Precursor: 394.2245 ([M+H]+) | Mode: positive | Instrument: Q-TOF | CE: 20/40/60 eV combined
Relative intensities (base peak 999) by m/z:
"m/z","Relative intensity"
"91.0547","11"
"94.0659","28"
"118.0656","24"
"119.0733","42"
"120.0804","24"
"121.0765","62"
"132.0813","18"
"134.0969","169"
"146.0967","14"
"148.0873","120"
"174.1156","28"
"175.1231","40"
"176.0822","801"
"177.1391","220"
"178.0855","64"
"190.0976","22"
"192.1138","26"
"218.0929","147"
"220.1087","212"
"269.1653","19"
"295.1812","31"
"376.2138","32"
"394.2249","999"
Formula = C22H27N5O2
Groups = amide; aniline nitrogen; benzene ring; piperazine; pyrazole; pyrimidine
Smiles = Cc1ccccc1N1CCN(C(=O)CCc2c(C)nc3cc(O)nn3c2C)CC1
